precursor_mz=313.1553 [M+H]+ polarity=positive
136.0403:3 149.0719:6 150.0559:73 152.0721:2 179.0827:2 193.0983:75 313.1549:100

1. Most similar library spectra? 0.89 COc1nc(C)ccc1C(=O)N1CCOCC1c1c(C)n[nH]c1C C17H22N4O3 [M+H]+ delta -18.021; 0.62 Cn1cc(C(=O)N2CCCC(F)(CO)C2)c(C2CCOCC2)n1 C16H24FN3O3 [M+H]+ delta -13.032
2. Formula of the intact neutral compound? C18H20N2O3
3. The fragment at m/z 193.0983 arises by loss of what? C8H8O
4. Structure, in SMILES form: COc1nc(C)ccc1C(=O)N1CCOCC1c1ccccc1
5. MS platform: Bruker timsTOF Pro 2
6. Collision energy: 20 eV
7. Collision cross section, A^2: 172.2
